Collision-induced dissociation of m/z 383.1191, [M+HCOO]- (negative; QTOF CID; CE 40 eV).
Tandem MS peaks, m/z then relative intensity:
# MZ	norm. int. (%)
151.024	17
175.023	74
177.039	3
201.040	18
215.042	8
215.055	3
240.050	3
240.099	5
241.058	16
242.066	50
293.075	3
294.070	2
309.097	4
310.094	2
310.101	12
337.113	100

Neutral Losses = CH2O2 (formic acid from the adduct) to 337.113
Formula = C13H13F3N8
Smiles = Cc1cc(N2CCn3c(C)nnc3C2)n2nc(C(F)(F)F)nc2n1
